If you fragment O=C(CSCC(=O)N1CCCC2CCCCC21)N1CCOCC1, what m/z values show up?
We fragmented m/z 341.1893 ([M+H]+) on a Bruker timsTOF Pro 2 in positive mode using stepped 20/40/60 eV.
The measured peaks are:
M/Z Abund ion
341.190 100 C17H29N2O3S+
254.121 36 C13H20NO2S+
226.127 25 C12H20NOS+
212.111 5 C11H18NOS+
202.054 59 C8H12NO3S+
176.056 6
174.059 88 C7H12NO2S+
140.144 29 C9H18N+
138.128 12 C9H16N+
123.117 5 C9H15+
121.102 4 C9H13+
100.076 99 C5H10NO+
93.070 4 C7H9+
86.060 23 C4H8NO+
81.070 13 C6H9+
79.054 5 C6H7+
